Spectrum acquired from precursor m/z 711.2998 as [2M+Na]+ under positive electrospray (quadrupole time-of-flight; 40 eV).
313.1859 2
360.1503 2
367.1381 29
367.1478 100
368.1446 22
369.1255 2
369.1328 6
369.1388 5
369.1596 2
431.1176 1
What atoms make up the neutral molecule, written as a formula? C19H24N2O2S.
